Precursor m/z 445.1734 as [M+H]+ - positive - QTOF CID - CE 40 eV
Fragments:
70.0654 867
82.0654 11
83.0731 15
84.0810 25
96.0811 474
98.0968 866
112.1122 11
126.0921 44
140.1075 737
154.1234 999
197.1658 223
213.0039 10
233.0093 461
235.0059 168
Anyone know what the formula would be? C19H24ClF3N6O
Enter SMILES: CC1COCCN1C1CCN(Cc2nnnn2-c2ccc(Cl)cc2C(F)(F)F)CC1
